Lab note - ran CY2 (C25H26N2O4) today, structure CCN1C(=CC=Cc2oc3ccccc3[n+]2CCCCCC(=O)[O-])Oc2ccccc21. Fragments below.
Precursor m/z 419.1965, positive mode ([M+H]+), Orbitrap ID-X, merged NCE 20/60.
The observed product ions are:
# MAJOR (over 30%)
419.197,172.076,170.060,197.084,275.082
# MODERATE (5 to 30%)
276.090,158.060,157.052,196.076,232.097,259.087,277.098,159.068,258.113,69.070,289.098
